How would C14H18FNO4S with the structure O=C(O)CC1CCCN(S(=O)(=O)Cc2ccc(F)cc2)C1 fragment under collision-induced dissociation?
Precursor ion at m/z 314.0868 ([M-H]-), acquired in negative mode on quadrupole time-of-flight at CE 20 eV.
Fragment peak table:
strong: 142.0874 [C7H12NO2-], 314.0873 [C14H17FNO4S-]
medium: 250.1249, 270.0962 [C13H17FNO2S-]
weak: 79.9580 [O3S-], 126.0919 [C7H12NO-]
Ion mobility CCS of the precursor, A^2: 168.5
